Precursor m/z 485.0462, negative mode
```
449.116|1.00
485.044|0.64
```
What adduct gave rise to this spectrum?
[M+Cl]-
Formulas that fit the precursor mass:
C22H16Cl2N6O (+1.2 ppm), C20H14F4N4O2S (-1.2 ppm), C13H20ClN8O4PS (+3.0 ppm); 196 CHNOPSFCl formulas within 5 ppm
Candidate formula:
C20H14F4N4O2S
How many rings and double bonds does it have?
14
Instrument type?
Orbitrap ID-X
Which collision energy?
NCE 15
